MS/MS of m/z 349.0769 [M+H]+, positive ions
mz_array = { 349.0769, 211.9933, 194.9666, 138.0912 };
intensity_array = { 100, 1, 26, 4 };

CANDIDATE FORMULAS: C17H17ClN2O2S (-0.9 ppm), C9H12F4N4O6 (+0.9 ppm), C11H16ClF3N2O5 (-1.0 ppm), C12H20ClF3N2S2 (-3.5 ppm); 56 CHNOPSFCl formulas within 5 ppm
FORMULA: C17H17ClN2O2S
PRECURSOR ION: C17H18ClN2O2S+
SMILES: CC1(C)CC(=O)CC(=NNC(=O)c2sc3ccccc3c2Cl)C1
NAME: 3-Chloro-N'-[(1Z)-3,3-dimethyl-5-oxocyclohexylidene]-1-benzothiophene-2-carbohydrazide
INSTRUMENT: Orbitrap ID-X
COLLISION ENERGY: 20% (normalized)
